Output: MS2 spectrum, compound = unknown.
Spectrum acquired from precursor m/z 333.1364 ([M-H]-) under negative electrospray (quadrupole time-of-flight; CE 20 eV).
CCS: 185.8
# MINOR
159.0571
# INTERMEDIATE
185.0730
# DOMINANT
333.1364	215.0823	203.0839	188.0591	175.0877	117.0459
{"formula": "C19H18N4O2", "smiles": "Cc1ccc(C(N)=O)cc1NC1CCN(c2ccc(C#N)cc2)C1=O"}
